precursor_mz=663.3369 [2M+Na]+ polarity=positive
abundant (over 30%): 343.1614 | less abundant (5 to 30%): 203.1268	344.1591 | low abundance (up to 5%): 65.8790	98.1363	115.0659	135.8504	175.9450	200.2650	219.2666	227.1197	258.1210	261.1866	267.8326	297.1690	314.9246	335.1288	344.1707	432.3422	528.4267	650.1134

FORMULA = C17H24N2O4
PRECURSOR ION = C34H48N4NaO8+
GROUPS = amide; methoxy; tertiary amine; benzene ring; morpholine
SMILES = C1(C(=O)N2CCOc3ccc(OC)cc3C2)CN(CC)CCO1
INSTRUMENT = Bruker timsTOF Pro 2
COLLISION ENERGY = 60 eV
CCS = 252.9
